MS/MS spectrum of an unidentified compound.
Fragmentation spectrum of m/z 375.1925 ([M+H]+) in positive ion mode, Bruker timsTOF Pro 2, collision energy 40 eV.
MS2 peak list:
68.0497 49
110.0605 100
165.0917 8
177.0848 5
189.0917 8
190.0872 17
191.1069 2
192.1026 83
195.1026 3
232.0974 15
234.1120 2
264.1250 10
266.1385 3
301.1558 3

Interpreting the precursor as [M+H]+ gives M = 375.1925 - 1.0073, i.e. 374.1852 Da.
My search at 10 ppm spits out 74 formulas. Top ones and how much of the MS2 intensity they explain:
C13H26N8O3S +1.0 ppm, 95%
C20H26N2O5 +2.8 ppm, 94%
C18H28F2N2O2S +3.4 ppm, 95%
C18H23FN6O2 -3.8 ppm, 87%
Parsimony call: C20H26N2O5 (+2.8 ppm, RDBE 9) beats C13H26N8O3S, which covers the fragments equally but needs more heteroatom kinds.
Sub-formulas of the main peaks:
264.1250 C14H18NO4+, loss of C6H9NO
232.0974 C13H14NO3+, loss of C7H13NO2
192.1026 C11H14NO2+, loss of C9H13NO3
190.0872 C11H12NO2+, loss of C9H15NO3
165.0917 C10H13O2+, loss of C10H14N2O3
110.0605 C6H8NO+, loss of C14H19NO4
68.0497 C4H6N+, loss of C16H21NO5
Which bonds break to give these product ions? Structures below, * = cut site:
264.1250 *N1CCc2cc(OC)c(OC)cc2C1CC(=O)OC
192.1026 *C1c2cc(OC)c(OC)cc2CCN1*
190.0872 *C1c2cc(OC)c(OC)cc2CCN1*
165.0917 *CCc1cc(OC)c(OC)cc1*
Best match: methyl 2-{2-[(3,5-dimethyl-1,2-oxazol-4-yl)methyl]-6,7-dimethoxy-1,2,3,4-tetrahydroisoquinolin-1-yl}acetate (C20H26N2O5), SMILES Cc1noc(C)c1CN1CCc2cc(OC)c(OC)cc2C1CC(=O)OC
